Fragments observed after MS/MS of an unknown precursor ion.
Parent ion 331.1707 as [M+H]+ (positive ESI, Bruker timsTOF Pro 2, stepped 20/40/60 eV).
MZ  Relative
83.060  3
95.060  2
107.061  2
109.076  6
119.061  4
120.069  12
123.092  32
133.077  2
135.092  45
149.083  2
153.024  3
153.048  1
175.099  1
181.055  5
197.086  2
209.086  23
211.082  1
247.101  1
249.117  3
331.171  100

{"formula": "C16H22N6S", "smiles": "Cn1ccnc1C1CCN(c2cc(N3CCSCC3)ncn2)C1"}
